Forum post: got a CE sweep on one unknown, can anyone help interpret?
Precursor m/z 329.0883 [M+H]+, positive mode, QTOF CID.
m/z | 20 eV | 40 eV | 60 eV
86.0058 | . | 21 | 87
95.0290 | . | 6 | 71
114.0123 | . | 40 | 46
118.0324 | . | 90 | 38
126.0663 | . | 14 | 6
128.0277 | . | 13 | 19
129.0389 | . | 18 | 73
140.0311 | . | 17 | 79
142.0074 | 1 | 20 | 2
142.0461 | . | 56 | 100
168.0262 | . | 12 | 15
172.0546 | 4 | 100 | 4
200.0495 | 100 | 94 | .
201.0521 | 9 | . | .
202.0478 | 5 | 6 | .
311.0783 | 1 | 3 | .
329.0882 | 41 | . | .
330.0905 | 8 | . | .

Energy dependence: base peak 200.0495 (C7H10N3O2S+) at low CE -> 142.0461 (C7H6F2N+) at high CE.
1. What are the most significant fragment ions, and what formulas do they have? 200.0495 C7H10N3O2S+; 168.0262 C8H4F2NO+; 142.0461 C7H6F2N+; 142.0074 C4H4N3OS+; 140.0311 C7H4F2N+; 128.0277 C4H6N3S+; 126.0663 C5H8N3O+; 114.0123 C3H4N3S+
2. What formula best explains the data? C13H14F2N4O2S
3. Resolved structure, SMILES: COCCn1cnnc1SCC(=O)Nc1cc(F)ccc1F
4. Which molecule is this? N-(2,5-difluorophenyl)-2-{[4-(2-methoxyethyl)-4H-1,2,4-triazol-3-yl]sulfanyl}acetamide
